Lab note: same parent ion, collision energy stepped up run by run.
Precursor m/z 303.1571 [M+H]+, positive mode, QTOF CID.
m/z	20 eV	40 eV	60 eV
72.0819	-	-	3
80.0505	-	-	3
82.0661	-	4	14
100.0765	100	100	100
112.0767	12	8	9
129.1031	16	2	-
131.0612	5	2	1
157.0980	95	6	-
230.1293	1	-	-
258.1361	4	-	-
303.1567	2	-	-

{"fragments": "157.0980 C7H13N2O2+, 129.1031 C6H13N2O+, 112.0767 C6H10NO+, 100.0765 C5H10NO+, 82.0661 C5H8N+", "formula": "C14H18N6O2", "smiles": "CC1OCCN(Cc2nnnn2-c2ccccc2)C1C(N)=O", "name": "(2R,3S)-2-methyl-4-[(1-phenyl-1H-1,2,3,4-tetrazol-5-yl)methyl]morpholine-3-carboxamide"}
